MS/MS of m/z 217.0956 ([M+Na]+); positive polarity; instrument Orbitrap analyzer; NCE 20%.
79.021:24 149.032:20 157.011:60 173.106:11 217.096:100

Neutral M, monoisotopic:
194.1055
What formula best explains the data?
C10H14N2O2
Which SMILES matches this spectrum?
Cc1cc(C(=O)O)nn1C(C)C1CC1
